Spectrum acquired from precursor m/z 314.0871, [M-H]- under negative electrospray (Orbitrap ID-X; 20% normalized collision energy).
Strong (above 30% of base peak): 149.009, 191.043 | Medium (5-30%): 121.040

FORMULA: C12H12F3N5O2
SMILES: CC(C(=O)Nc1cnn(C)c1)n1nc(C(F)(F)F)ccc1=O
